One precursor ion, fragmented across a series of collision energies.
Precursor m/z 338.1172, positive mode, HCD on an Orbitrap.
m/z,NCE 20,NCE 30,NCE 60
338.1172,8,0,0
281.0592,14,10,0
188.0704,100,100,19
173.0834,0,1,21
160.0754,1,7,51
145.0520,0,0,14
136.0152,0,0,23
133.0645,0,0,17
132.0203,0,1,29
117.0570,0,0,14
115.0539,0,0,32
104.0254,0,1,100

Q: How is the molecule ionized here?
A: [M+H]+
Q: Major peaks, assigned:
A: 281.0592 C12H13N2O4S+; 188.0704 C11H10NO2+; 173.0834 C11H11NO+; 160.0754 C10H10NO+; 145.0520 C9H7NO+; 117.0570 C8H7N+
Q: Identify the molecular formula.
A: C15H19N3O4S
Q: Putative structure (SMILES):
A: NS(=O)(=O)C1CCN(C(=O)c2ccc(C(=O)NC3CC3)cc2)C1
